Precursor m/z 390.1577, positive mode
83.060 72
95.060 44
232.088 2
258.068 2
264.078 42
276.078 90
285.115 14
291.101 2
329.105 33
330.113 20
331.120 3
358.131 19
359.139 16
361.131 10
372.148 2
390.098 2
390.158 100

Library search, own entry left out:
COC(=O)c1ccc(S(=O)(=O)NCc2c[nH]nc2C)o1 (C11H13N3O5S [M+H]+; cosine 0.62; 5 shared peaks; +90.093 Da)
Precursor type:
[M+H]+
Determine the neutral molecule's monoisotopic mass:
389.1499
Possible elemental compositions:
C18H20FN5O4 (+1.3 ppm), C13H30Cl2N5O2P (-2.6 ppm), C15H33Cl2N3S2 (+2.9 ppm), C17H25ClFN3O4 (-3.4 ppm), C18H23N5O3S (-4.5 ppm); 50 CHNOPSFCl formulas within 5 ppm
Q: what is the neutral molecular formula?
C18H20FN5O4
Suggested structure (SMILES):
CON=C1CN(c2nc3c(cc2F)c(=O)c(C(=O)O)cn3C2CC2)CC1CN
Record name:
Gemifloxacin
Instrument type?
Orbitrap ID-X
Energy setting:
NCE 15
